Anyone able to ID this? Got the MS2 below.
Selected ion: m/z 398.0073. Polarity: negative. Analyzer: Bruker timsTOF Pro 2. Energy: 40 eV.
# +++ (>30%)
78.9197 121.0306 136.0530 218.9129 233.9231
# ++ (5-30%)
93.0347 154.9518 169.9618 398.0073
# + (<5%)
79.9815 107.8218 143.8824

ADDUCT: [M-H]-
FORMULA: C16H18BrNO4S
SMILES: COc1ccc(CCNS(=O)(=O)c2ccc(Br)cc2)cc1OC
